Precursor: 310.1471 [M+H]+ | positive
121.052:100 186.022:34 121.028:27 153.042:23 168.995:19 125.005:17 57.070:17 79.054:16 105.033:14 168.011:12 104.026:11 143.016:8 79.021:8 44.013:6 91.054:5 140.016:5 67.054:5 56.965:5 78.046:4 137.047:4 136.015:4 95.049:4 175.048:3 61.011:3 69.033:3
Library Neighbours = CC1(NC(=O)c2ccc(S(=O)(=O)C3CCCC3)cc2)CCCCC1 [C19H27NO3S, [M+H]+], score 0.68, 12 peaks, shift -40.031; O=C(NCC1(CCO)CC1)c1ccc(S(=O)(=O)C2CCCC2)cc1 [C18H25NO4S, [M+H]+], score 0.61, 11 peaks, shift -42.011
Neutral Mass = 309.1399
Candidate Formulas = C16H23NO3S (-0.1 ppm), C14H17F2N5O (-0.9 ppm), C11H24ClN5OS (+2.6 ppm); 14 CHNOPSFCl formulas within 5 ppm
Formula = C16H23NO3S
Groups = amide, sulfone, benzene ring
Smiles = CC(C)(C)NC(=O)c1ccc(S(=O)(=O)C2CCCC2)cc1
Instrument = Orbitrap ID-X
Collision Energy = 60% (normalized)
